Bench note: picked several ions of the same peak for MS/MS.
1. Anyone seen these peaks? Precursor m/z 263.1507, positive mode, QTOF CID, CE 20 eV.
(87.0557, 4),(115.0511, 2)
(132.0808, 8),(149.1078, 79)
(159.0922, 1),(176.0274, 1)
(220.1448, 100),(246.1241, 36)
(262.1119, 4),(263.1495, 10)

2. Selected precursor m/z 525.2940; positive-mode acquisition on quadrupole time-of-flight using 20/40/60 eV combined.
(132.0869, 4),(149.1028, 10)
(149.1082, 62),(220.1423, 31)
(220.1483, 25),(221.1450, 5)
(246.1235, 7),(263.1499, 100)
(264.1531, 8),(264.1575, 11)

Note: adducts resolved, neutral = 262.1434 from 263.1507 as [M+H]+; 262.1434 from 525.2940 as [2M+H]+.
- Formula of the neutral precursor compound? C13H18N4O2
- Which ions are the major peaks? from the [2M+H]+ precursor, 263.1499 C13H19N4O2+, 246.1235 C13H16N3O2+, 149.1082 C9H13N2+
- Which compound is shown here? {1-oxo-1-[2-(pyridin-3-yl)pyrrolidin-1-yl]propan-2-yl}urea
- Proposed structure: CC(NC(N)=O)C(=O)N1CCCC1c1cccnc1
